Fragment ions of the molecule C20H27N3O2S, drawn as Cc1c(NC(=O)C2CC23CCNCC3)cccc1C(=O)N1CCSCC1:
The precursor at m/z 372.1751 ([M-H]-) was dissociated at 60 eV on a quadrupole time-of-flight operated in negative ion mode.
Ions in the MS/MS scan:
m/z 106.066, 35 C7H8N- | 148.076, 10 C9H10NO- | 159.057, 3 C9H7N2O- | 175.088, 100 C10H11N2O-
CCS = 197.7
